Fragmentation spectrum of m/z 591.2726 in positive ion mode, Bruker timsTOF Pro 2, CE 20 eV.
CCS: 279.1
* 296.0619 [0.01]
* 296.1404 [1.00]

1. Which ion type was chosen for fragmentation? [2M+H]+
2. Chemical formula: C17H17N3O2
3. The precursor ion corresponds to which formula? C34H35N6O4+
4. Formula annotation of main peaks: 296.1404 C17H18N3O2+
